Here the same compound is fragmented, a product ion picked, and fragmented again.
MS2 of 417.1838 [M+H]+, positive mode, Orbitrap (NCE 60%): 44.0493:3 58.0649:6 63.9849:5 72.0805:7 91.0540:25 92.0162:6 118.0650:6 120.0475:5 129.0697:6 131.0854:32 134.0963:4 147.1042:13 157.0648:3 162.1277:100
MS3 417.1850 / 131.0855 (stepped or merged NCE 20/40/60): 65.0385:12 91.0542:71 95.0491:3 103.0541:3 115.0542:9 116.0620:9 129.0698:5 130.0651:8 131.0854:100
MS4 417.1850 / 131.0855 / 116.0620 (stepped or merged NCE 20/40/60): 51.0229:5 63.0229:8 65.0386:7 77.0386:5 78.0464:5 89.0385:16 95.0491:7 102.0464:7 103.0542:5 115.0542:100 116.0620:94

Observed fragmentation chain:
C22H29N2O4S+, minus C12H18N2O4S gives C10H11+, minus CH3 gives C9H8+
Formula	C22H28N2O4S
Smiles	CCN(CC)S(=O)(=O)c1ccc(CNC(=O)C2(O)CCc3ccccc3C2)cc1
